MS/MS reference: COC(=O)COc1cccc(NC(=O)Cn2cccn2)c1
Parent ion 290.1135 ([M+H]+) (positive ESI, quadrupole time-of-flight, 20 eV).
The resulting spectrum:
below 5% | 204.066 / 258.088
5-30% | 109.040 / 122.061 / 134.061 / 162.055 / 202.098 / 222.076 / 230.093 / 272.104
above 30% of base peak | 81.045 / 194.082 / 290.114
Collision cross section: 162.2
